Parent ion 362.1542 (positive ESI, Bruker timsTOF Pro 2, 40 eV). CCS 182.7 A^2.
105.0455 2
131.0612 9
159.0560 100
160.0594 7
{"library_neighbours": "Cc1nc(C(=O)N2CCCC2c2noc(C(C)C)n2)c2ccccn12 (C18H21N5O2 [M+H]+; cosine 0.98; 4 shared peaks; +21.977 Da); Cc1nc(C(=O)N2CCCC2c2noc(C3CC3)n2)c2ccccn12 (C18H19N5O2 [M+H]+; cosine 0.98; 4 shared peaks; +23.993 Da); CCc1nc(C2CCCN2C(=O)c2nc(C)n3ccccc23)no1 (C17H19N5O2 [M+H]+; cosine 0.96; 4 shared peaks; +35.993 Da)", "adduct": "[M+H]+", "neutral_mass": "361.1460", "formula": "C18H23N3O3S", "fragments": "159.0560 C9H7N2O+; 131.0612 C8H7N2+", "smiles": "Cc1nc(C(=O)N2CCS(=O)(=O)C3(CCCCC3)C2)c2ccccn12"}
